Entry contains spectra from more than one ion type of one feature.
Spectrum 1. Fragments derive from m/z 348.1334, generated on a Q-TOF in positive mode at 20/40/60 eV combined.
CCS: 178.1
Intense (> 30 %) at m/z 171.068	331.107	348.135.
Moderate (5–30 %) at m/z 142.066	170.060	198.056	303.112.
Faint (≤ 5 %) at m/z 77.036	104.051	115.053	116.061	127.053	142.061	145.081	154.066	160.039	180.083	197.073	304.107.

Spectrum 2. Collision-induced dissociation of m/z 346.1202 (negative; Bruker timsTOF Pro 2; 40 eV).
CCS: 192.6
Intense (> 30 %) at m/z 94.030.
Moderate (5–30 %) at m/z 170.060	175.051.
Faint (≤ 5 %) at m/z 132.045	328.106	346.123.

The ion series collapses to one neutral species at 347.1261 from 348.1334 as [M+H]+; 347.1275 from 346.1202 as [M-H]-.
FORMULA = C20H17N3O3
FRAGMENTS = from the [M+H]+ precursor, 331.107 C20H15N2O3+; 303.112 C19H15N2O2+; 198.056 C12H8NO2+; 171.068 C11H9NO+; 170.060 C11H8NO+
SMILES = Cc1c(NC(=O)c2cccc(Oc3ccncc3)c2)cccc1C(N)=O
